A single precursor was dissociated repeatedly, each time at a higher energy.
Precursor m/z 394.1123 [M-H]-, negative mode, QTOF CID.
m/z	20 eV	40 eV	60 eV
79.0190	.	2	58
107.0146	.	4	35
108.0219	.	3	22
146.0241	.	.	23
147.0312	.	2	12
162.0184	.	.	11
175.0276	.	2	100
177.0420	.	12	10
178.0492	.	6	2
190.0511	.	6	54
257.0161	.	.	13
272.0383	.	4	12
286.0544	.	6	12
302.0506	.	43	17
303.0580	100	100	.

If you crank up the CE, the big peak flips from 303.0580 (C15H13NO4S-) to 175.0276 (C9H5NO3-).
{"fragments": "303.0580 C15H13NO4S-; 302.0506 C15H12NO4S-; 286.0544 C15H12NO3S-; 272.0383 C14H10NO3S-; 257.0161 C13H7NO3S-; 190.0511 C10H8NO3-; 177.0420 C9H7NO3-; 175.0276 C9H5NO3-", "formula": "C22H21NO4S", "smiles": "O=C(c1cc(OCc2ccccc2)ccc1O)N1CCOC(c2ccsc2)C1"}
